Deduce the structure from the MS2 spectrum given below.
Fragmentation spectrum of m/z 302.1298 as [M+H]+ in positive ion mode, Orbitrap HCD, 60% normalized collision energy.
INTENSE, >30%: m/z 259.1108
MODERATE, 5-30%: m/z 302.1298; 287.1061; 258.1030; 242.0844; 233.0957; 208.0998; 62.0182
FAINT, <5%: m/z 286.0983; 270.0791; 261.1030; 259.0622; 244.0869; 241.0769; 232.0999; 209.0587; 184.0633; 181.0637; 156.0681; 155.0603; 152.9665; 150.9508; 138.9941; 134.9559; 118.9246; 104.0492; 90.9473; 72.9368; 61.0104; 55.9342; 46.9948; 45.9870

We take [M+H]+, so the intact neutral weighs 302.1298 - 1.0073 = 301.1225 Da.
Mass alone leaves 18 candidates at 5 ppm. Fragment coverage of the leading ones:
C8H20FN5O4S +1.7 ppm, 86%
C19H15N3O +3.4 ppm, 86%
C11H16F5N3O +3.9 ppm, 78%
C12H25Cl2NO3 +4.6 ppm, 22%
C9H13F2N9O +4.7 ppm, 88%
Candidate C19H15N3O preferred (+3.4 ppm, RDBE 14); candidates such as C9H13F2N9O achieve the same coverage only with more heteroatom kinds.
Working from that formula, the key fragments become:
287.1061 C18H13N3O+, loss of a methyl radical (CH3)
286.0983 C18H12N3O+, loss of CH4
258.1030 C17H12N3+, loss of C2H4O
242.0844 C17H10N2+, loss of C2H6NO
Assign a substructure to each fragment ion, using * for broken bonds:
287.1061 *Oc1cccc(-c2cc(-c3ccccc3)nc(N)c2C#N)c1
286.0983 *Oc1cccc(-c2cc(-c3ccccc3)nc(N)c2C#N)c1
242.0844 *c1cccc(-c2cc(-c3ccccc3)nc(N)c2*)c1
These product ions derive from COc1cccc(-c2cc(-c3ccccc3)nc(N)c2C#N)c1, molecular formula C19H15N3O.
